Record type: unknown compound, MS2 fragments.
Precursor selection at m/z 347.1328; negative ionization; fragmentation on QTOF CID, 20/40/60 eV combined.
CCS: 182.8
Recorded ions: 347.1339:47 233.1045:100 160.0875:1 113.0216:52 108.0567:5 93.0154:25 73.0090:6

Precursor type [M-H]-; M(neutral) = 347.1328 + 1.0073 = 348.1401 Da.
Searched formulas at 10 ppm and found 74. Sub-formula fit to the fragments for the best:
C17H18F2N4O2 +0.8 ppm, 100%
C10H18F2N10S -1.1 ppm, 100%
C17H26F2OS2 +2.2 ppm, 100%
C14H19F3N4O3 -2.4 ppm, 100%
C16H22F2O6 +4.7 ppm, 100%
C16H22F2O6 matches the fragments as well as C17H18F2N4O2; still, the formula is C17H18F2N4O2 (+0.8 ppm, RDBE 10).
Sub-formulas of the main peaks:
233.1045 C11H13N4O2-, loss of C6H4F2
113.0216 C6H3F2-, loss of C11H14N4O2
108.0567 C5H6N3-, loss of C12H11F2NO2
Fragment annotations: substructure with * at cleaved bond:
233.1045 *C(=O)NC1CCOCC1Nc1ccnc(C)n1
113.0216 *c1cccc(F)c1F
108.0567 *Nc1ccnc(C)n1
The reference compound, Cc1nccc(NC2COCCC2NC(=O)c2cccc(F)c2F)n1, has the formula C17H18F2N4O2.
